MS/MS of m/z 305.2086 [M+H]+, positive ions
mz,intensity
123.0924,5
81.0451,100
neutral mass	304.2012
formula	C15H24N6O
fragments	123.0924 C7H11N2+; 81.0451 C4H5N2+
groups	methoxy, tertiary amine, pyrrolidine, pyrazole
smiles	COC1CC(c2nncn2C)N(Cc2ccnn2C(C)C)C1
instrument	Bruker timsTOF Pro 2
collision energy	60 eV
ccs	167.9
